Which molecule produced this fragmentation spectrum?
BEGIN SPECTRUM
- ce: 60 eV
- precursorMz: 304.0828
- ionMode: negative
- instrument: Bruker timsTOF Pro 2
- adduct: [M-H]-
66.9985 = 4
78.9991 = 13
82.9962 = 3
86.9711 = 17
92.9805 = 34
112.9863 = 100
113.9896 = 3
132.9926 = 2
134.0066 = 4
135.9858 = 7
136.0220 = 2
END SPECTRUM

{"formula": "C13H17F2NO3S", "rdbe": "5", "groups": "amide, alcohol, thiophene", "smiles": "O=C(NCCC1(O)CCCOC1)c1ccsc1C(F)F", "name": "2-(difluoromethyl)-N-[2-(3-hydroxyoxan-3-yl)ethyl]thiophene-3-carboxamide"}
